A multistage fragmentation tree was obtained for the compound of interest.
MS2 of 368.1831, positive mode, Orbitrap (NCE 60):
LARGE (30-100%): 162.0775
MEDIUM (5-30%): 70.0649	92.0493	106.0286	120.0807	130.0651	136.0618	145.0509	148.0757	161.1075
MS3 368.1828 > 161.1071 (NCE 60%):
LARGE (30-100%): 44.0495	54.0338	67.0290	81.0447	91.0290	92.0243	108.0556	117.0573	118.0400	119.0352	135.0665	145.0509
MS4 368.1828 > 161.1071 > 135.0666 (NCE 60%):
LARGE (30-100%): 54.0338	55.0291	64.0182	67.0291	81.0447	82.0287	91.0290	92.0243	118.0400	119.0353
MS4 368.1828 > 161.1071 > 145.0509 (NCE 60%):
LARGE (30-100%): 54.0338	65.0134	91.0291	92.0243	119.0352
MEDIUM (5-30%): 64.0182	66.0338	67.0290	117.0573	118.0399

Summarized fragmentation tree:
C18H22N7O2+ -(C8H9N5O2)-> C10H13N2+
Give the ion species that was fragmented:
[M+H]+
Formula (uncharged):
C18H21N7O2
Proposed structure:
CC(C(=O)N(C)C1CCOC1c1cccnc1)n1cnc2c(N)ncnc21
